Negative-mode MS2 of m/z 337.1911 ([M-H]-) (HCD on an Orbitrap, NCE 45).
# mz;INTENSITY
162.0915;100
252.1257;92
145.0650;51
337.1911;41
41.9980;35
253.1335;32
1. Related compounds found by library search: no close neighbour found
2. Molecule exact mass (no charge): 338.1994
3. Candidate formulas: C21H26N2O2 (-3.1 ppm), C13H28ClFN6O (-4.0 ppm), C19H25F3N2 (+4.1 ppm); 14 CHNOPSFCl formulas within 5 ppm
4. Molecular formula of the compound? C21H26N2O2
5. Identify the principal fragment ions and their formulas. 253.1335 C16H17N2O-; 252.1257 C16H16N2O-; 162.0915 C10H12NO-; 145.0650 C10H9O-; 41.9980 CNO-
6. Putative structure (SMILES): Cc1ccccc1CCC(=O)NC(c1cccnc1)C1CCOCC1
